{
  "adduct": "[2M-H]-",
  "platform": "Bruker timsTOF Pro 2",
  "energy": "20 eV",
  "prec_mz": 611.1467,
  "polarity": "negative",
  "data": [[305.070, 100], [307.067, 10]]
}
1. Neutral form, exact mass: 306.0771
2. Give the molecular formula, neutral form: C15H15ClN2O3
3. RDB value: 9
